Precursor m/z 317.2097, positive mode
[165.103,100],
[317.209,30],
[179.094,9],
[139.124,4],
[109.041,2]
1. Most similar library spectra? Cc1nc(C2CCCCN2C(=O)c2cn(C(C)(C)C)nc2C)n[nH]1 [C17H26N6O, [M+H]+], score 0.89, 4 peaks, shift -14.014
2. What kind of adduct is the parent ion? [M+H]+
3. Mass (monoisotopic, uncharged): 316.2012
4. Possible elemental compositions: C14H29N4O2P (-1.2 ppm), C16H24N6O (+4.0 ppm), C16H32N2S2 (+5.5 ppm), C17H29FO4 (-8.1 ppm); 16 CHNOPSFCl formulas within 10 ppm
5. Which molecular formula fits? C16H24N6O
6. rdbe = 8
7. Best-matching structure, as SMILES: N1(C(=O)c2cn(CCCC)nc2C)CCCC1c1n[nH]c(C)n1
8. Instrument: Bruker timsTOF Pro 2
9. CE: 20 eV
